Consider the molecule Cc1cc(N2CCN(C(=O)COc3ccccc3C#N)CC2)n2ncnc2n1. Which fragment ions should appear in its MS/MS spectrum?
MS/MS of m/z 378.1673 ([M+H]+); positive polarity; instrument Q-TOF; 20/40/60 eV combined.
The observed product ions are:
high (> 30 %) at m/z 162.078 [C7H8N5+]; 378.168 [C19H20N7O2+].
mid (5–30 %) at m/z 134.060 [C8H8NO+]; 148.075 [C9H10NO+]; 175.086 [C10H11N2O+]; 176.093 [C8H10N5+]; 229.098 [C13H13N2O2+].
low (≤ 5 %) at m/z 68.050 [C4H6N+]; 83.073 [C5H9N+]; 108.056; 109.052; 111.068; 120.056; 150.078 [C6H8N5+]; 174.078 [C8H8N5+]; 217.120 [C10H13N6+]; 219.136 [C10H15N6+].
Collision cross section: 185.7
